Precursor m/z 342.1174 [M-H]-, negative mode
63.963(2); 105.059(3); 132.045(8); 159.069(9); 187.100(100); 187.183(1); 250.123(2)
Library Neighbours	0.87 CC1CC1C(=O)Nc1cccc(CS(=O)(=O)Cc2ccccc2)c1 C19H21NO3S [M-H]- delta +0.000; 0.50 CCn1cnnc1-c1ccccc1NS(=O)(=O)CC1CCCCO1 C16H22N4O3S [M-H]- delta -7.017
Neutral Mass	343.1242
Formula	C19H21NO3S
Fragments	187.100 C12H13NO-, 159.069 C10H9NO-, 132.045 C8H6NO-
Smiles	O=C(Nc1cccc(CS(=O)(=O)Cc2ccccc2)c1)C1CCC1
Name	N-[3-(phenylmethanesulfonylmethyl)phenyl]cyclobutanecarboxamide
Instrument	Bruker timsTOF Pro 2
Collision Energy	40 eV
Ccs	182.0
